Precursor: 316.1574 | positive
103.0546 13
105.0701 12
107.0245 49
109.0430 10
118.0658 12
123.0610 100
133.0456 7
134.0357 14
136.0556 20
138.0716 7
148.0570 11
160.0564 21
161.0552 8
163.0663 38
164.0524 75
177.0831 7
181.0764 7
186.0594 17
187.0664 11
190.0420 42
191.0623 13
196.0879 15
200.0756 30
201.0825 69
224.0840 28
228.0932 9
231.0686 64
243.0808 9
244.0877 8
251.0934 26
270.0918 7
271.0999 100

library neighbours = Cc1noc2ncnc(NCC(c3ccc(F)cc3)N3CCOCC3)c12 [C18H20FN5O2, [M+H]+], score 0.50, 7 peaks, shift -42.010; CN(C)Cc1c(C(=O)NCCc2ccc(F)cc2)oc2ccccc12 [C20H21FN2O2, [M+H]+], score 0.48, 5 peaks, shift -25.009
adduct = [M+H]+
neutral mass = 315.1495
formula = C16H18FN5O
precursor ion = C16H19FN5O+
fragments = 271.0999 C14H12FN4O+; 251.0934 C14H11N4O+; 224.0840 C13H10N3O+; 163.0663 C9H8FN2+; 136.0556 C8H7FN+; 134.0357 C6H4N3O+; 123.0610 C8H8F+; 103.0546 C8H7+
smiles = n1oc2ncnc(NCc3ccc(F)c(CN(C)C)c3)c2c1C
instrument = Bruker timsTOF Pro 2
collision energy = 40 eV
ccs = 172.5
